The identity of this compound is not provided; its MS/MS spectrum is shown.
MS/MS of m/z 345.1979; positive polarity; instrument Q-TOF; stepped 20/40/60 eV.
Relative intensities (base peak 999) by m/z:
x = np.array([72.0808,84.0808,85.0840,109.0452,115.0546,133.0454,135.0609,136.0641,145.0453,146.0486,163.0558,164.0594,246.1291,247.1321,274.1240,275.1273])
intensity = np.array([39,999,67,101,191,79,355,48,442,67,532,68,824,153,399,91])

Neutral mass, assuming [M+H]+: 345.1979 - 1.0073 = 344.1906 Da.
Even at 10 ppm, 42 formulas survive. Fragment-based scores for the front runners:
C20H25FN2O2 +1.8 ppm, 81%
C15H26ClFN6 +4.3 ppm, 57%
C13H22F2N8O +6.3 ppm, 70%
Formula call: C20H25FN2O2 | +1.8 ppm | RDBE 9
Here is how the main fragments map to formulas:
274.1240 C16H17FNO2+, loss of C4H9N
246.1291 C15H17FNO+, loss of C5H9NO
163.0558 C10H8FO+, loss of C10H18N2O
145.0453 C10H6F+, loss of C10H20N2O2
84.0808 C5H10N+, loss of C15H16FNO2
Give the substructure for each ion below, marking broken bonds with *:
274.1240 *C(=O)C1(NC(=O)C2CC2c2cccc(F)c2)CCCC1
246.1291 *C1(NC(=O)C2CC2c2cccc(F)c2)CCCC1
163.0558 *C(=O)C1CC1c1cccc(F)c1
84.0808 *NC1(*)CCCC1
Conclusion: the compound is O=C(NCC1CC1)C1(NC(=O)C2CC2c2cccc(F)c2)CCCC1, formula C20H25FN2O2.
Positional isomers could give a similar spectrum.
